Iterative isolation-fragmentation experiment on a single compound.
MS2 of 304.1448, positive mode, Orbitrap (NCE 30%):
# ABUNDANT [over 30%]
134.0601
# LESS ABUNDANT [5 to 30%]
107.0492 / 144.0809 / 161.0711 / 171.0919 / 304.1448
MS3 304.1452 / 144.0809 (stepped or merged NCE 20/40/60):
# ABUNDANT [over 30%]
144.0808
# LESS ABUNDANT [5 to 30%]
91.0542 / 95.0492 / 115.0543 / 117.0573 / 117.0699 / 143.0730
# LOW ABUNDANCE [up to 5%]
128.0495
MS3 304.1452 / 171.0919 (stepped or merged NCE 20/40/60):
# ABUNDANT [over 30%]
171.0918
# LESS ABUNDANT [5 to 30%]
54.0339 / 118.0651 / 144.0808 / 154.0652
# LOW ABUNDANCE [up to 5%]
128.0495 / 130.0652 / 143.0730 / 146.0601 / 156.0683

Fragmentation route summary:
C19H18N3O+, minus C9H8N2O gives C10H10N+
C19H18N3O+, minus C8H7NO gives C11H11N2+
Question: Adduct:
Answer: [M+H]+
Question: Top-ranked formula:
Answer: C19H17N3O
Question: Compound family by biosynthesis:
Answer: Alkaloids; Anthranilic acid alkaloids
Question: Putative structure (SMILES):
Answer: c1ccc2c3c([nH]c2c1)C1N(CC3)C(=O)c2ccccc2N1C
Question: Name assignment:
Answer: Evodiamine
